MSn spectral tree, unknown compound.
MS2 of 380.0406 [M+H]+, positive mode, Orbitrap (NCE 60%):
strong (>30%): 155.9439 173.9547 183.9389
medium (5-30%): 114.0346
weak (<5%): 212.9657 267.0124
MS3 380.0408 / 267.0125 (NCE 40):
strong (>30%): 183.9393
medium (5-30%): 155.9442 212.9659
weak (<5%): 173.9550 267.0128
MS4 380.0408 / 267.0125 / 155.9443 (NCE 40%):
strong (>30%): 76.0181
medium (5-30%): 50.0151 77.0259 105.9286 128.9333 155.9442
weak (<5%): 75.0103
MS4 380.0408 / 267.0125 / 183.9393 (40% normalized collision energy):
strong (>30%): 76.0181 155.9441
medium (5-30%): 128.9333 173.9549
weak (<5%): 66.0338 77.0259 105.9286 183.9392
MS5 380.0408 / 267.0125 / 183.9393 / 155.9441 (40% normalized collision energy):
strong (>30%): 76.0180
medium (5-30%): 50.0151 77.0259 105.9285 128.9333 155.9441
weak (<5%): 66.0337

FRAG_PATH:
C16H16BrFN3O2+, minus C5H4FNO gives C11H12BrN2O+, minus C6H9NO gives C5H3BrN+
C16H16BrFN3O2+, minus C5H4FNO gives C11H12BrN2O+, minus C5H9N gives C6H3BrNO+, minus CO gives C5H3BrN+
Question: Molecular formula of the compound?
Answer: C16H15BrFN3O2
Question: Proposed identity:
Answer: 3-bromo-5-(3-{[(5-fluoropyridin-2-yl)oxy]methyl}pyrrolidine-1-carbonyl)pyridine
Question: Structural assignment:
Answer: O=C(c1cncc(Br)c1)N1CCC(COc2ccc(F)cn2)C1
